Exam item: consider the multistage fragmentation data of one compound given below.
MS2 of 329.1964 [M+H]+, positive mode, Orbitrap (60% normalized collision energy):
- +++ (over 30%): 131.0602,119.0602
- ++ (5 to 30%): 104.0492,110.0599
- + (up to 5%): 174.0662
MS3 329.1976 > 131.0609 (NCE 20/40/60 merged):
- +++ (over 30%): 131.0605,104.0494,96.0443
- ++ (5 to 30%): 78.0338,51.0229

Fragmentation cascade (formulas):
C18H25N4O2+ -(C10H18N2O2)-> C8H7N2+
Question: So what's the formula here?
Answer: C18H24N4O2
Question: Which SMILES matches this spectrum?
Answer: O=C(NCc1cnn2ccccc12)NC1CCOC2(CCCC2)C1
